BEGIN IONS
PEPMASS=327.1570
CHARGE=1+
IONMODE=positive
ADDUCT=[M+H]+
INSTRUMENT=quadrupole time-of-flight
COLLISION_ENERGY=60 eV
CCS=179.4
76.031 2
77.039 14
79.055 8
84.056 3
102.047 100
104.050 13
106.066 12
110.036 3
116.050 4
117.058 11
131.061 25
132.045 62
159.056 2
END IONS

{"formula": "C16H18N6O2", "smiles": "CCCc1nc(C(NC(=O)Nc2cn[nH]c2)c2ccccc2)no1"}
